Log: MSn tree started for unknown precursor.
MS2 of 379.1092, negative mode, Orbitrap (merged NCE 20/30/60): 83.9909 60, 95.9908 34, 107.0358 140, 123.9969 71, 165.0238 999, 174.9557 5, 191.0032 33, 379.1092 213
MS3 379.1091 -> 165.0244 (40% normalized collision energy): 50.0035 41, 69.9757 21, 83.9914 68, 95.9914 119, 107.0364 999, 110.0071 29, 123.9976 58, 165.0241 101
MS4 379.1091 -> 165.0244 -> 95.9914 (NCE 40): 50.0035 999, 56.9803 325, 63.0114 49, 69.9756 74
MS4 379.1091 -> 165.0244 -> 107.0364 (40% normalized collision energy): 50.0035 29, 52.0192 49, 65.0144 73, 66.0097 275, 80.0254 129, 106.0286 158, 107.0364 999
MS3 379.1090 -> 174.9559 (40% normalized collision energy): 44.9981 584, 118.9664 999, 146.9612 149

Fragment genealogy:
C17H15N8OS- -(C11H10N4O)-> C6H5N4S- -(C2H2S)-> C4H3N4-
adduct: [M-H]-
formula: C17H16N8OS
smiles: O=C(NCc1ccccc1Cn1cncn1)Nc1cn[nH]c1-c1nccs1
